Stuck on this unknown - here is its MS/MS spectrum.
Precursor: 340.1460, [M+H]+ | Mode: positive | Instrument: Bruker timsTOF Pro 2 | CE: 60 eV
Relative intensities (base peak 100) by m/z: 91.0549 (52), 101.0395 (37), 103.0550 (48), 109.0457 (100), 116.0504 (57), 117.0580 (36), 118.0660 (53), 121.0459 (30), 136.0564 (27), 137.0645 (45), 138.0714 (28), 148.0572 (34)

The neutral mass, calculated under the [M+H]+ assumption, is 340.1460 - 1.0073 = 339.1387 Da.
Even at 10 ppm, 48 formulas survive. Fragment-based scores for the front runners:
C12H18FN9S -0.8 ppm, 100%
C19H18FN3O2 +1.2 ppm, 100%
C16H19F2N3O3 -2.1 ppm, 100%
Product-ion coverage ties C19H18FN3O2 with C12H18FN9S; formula assigned as C19H18FN3O2 (+1.2 ppm, RDBE 12).
Breaking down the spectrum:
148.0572 C9H7FN+, loss of C10H12N2O2
138.0714 C8H9FN+, loss of C11H10N2O2
137.0645 C8H8FN+, loss of C11H11N2O2
136.0564 C8H7FN+, loss of C11H12N2O2
121.0459 C8H6F+, loss of C11H13N3O2
109.0457 C7H6F+, loss of C12H13N3O2; fluorobenzyl
Portions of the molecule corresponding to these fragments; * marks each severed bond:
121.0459 *CC(*)c1ccccc1F
109.0457 *C(*)c1ccccc1F
Pretty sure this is N#Cc1ccc(CNC(=O)N2CCOC(c3ccccc3F)C2)cc1 - formula checks out as C19H18FN3O2.
